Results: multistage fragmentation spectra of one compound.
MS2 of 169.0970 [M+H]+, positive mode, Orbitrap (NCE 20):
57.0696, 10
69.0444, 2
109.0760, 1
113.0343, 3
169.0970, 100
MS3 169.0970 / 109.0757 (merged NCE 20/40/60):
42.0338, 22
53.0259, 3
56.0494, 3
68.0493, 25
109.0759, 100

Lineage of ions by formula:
C8H13N2O2+, minus C2H4O2 gives C6H9N2+
Identify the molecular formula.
C8H12N2O2
Structure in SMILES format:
CC(C)(C)c1[nH]ncc1C(=O)O
